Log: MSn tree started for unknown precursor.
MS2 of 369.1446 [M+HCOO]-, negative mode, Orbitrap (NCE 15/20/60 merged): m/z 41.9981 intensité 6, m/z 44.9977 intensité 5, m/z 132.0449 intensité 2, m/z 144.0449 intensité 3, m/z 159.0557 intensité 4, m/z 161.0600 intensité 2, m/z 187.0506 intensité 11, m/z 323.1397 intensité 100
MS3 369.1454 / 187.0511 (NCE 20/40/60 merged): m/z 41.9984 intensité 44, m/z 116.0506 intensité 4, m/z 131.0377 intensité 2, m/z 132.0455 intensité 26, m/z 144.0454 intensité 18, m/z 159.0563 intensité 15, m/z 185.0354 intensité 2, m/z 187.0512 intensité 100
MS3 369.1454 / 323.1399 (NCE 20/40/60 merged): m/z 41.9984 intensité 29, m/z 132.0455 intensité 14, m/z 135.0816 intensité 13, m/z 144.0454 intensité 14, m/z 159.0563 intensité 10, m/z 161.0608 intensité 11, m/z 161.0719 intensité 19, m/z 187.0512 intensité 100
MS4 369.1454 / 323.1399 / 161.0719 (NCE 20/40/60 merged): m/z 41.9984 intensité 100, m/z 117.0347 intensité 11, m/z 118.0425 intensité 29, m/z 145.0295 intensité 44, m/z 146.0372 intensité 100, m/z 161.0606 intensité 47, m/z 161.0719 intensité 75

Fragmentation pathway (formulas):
C20H21N2O5-, minus C10H14O3 gives C10H7N2O2-
C20H21N2O5-, minus CH2O2 gives C19H19N2O3-, minus C10H10O2 gives C9H9N2O-
1. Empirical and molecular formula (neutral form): C19H20N2O3
2. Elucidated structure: COc1cc(CC(=O)Nc2cccc3c2CCNC3=O)ccc1C
